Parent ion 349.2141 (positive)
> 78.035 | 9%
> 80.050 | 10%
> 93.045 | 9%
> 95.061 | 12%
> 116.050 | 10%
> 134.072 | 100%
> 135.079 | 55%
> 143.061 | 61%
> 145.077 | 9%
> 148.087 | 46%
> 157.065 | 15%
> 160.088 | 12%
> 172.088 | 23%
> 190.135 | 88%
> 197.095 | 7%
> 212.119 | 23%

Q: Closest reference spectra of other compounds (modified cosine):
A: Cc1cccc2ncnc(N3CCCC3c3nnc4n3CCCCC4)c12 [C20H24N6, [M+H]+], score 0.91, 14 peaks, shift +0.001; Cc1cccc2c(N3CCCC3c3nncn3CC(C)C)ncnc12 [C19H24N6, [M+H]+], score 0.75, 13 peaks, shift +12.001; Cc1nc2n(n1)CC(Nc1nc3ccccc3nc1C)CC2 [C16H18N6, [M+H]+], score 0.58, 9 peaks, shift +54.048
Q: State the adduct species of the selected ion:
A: [M+H]+
Q: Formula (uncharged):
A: C20H24N6
Q: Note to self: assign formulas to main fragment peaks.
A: 190.135 C11H16N3+; 143.061 C9H7N2+; 134.072 C7H8N3+
Q: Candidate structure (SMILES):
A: Cc1ccc2ncnc(N3CCCC3c3nnc4n3CCCCC4)c2c1
Q: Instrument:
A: Bruker timsTOF Pro 2
Q: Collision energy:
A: 60 eV
Q: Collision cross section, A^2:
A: 187.6
